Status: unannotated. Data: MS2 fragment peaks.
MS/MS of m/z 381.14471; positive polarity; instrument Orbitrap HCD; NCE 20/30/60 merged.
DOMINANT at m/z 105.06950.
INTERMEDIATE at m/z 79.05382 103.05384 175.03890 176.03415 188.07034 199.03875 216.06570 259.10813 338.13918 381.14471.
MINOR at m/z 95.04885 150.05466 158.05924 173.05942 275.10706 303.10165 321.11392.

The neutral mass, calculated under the [M+H]+ assumption, is 381.14471 - 1.0073 = 380.1374 Da.
My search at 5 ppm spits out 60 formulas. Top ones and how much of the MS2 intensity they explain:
C21H20N2O5 +0.6 ppm, 99%
C14H20N8O3S -1.2 ppm, 100%
C18H21FN2O6 -2.4 ppm, 100%
Tie-break: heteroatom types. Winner C21H20N2O5 (+0.6 ppm, RDBE 13); runner-up C14H20N8O3S needs more element kinds.
Observed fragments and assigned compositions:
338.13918 C20H20NO4+, loss of isocyanic acid (CHNO)
216.06570 C12H10NO3+, loss of C9H11NO2
199.03875 C12H7O3+, loss of C9H14N2O2
188.07034 C11H10NO2+, loss of C10H11NO3
176.03415 C9H6NO3+, loss of C12H15NO2
105.06950 C8H9+, loss of C13H12N2O5
79.05382 C6H7+, loss of C15H14N2O5
Bond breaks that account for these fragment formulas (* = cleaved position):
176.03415 *C(=O)NC(*)c1ccc2c(c1)OCO2
105.06950 *CCc1ccccc1
79.05382 *c1ccccc1
The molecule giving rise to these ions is CC1=C(C(=O)OCCc2ccccc2)C(c2ccc3c(c2)OCO3)NC(=O)N1 (C21H20N2O5).
